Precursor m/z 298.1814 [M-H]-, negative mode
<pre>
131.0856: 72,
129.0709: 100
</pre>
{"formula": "C19H25NO2", "fragments": "131.0856 C10H11-; 129.0709 C10H9-", "smiles": "Cc1ccc(C2CN(CC3CC4CC4C3)CC2C(=O)O)cc1", "instrument": "Bruker timsTOF Pro 2", "collision_energy": "60 eV", "ccs": "186.8"}
